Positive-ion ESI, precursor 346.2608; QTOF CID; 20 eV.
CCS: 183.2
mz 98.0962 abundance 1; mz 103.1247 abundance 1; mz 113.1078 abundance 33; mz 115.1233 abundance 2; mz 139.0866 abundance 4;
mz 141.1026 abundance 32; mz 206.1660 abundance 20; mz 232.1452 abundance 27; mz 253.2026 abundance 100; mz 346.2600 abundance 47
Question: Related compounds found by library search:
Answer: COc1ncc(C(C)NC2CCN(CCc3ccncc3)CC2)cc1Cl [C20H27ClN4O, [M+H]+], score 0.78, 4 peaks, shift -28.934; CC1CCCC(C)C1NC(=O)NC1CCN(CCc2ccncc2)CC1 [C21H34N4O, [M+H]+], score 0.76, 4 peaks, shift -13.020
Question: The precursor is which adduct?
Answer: [M+H]+
Question: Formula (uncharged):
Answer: C19H31N5O
Question: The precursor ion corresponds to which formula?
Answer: C19H32N5O+
Question: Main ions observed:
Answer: 253.2026 C13H25N4O+; 141.1026 C7H13N2O+; 113.1078 C6H13N2+
Question: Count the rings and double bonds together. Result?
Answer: 7
Question: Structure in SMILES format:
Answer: CN1CCC(NC(=O)NC2CCN(CCc3ccncc3)CC2)CC1
